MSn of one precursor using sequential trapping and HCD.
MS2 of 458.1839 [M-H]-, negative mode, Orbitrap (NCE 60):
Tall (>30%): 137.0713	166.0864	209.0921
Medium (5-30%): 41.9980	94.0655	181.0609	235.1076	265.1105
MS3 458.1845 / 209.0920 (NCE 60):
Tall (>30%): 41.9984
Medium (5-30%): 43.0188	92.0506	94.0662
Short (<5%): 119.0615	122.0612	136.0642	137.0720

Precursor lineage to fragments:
C24H29ClN3O4-, minus C14H16ClNO gives C10H13N2O3-
- What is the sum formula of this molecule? C24H30ClN3O4
- Canonical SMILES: CCOC(=O)c1c(C)[nH]c(C(=O)N2CCC(CC(=O)NCc3ccccc3Cl)CC2)c1C
